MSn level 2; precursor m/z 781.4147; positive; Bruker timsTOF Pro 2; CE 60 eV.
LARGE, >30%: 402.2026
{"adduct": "[2M+Na]+", "formula": "C20H25N7O", "precursor_ion": "C40H50N14NaO2+"}
